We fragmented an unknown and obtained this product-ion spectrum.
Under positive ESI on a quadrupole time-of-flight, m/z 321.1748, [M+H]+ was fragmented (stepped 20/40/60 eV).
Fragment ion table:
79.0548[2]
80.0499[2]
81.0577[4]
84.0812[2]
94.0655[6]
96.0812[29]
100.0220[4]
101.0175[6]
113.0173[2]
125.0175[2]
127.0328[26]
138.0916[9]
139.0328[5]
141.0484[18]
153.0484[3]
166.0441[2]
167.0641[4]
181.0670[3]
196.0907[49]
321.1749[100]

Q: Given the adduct [M+H]+, what is the neutral mass? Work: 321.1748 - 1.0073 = 320.1675 Da.
27 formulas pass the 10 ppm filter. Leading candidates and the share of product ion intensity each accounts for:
C16H24N4OS +1.4 ppm, 97%
C13H25FN4O2S -2.2 ppm, 96%
C9H21FN10S +6.2 ppm, 92%
Result: C16H24N4OS (+1.4 ppm, RDBE 7). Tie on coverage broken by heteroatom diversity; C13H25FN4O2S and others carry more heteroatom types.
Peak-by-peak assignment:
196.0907 C9H14N3S+, loss of C7H11NO
141.0484 C6H9N2S+, loss of C10H16N2O
138.0916 C8H12NO+, loss of C8H13N3S
127.0328 C5H7N2S+, loss of C11H18N2O
96.0812 C6H10N+, loss of C10H15N3OS
These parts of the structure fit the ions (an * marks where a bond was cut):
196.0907 *CN1CCN(c2nccs2)C(C)C1
138.0916 *Cc1ncc(C(C)(C)C)o1
Candidate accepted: CC1CN(Cc2ncc(C(C)(C)C)o2)CCN1c1nccs1, C16H24N4OS.
